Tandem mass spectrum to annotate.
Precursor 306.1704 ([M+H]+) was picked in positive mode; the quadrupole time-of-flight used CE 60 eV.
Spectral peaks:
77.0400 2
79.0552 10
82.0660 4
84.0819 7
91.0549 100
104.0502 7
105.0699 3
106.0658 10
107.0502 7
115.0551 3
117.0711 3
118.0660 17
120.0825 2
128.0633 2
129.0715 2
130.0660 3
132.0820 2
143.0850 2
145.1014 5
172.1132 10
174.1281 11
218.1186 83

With [M+H]+ as the ion type, we get M = 306.1704 - 1.0073 = 305.1631.
10 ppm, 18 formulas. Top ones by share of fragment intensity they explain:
C17H23NO4 +1.4 ppm, 100%
C10H20FN7O3 +6.4 ppm, 88%
C15H20FN5O -6.8 ppm, 100%
Equal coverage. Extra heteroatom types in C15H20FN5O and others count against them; C17H23NO4 stands (+1.4 ppm, RDBE 7).
Diagnostic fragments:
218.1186 C13H16NO2+, loss of C4H8O2
174.1281 C12H16N+, loss of C5H8O4
172.1132 C12H14N+, loss of C5H10O4
118.0660 C8H8N+, loss of C9H16O4
106.0658 C7H8N+, loss of C10H16O4
104.0502 C7H6N+, loss of C10H18O4
91.0549 C7H7+, loss of C10H17NO4; benzyl/tropylium
84.0819 C5H10N+, loss of C12H14O4; tetrahydropyridinium (piperidine type)
79.0552 C6H7+, loss of C11H17NO4
Proposed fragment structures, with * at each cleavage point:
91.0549 *C(*)c1ccccc1
84.0819 *C1CCCN(*)C1
79.0552 *c1ccccc1
The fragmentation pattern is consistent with CCOC(=O)C1CCCN(C(=O)C(OC)c2ccccc2)C1, formula C17H23NO4.
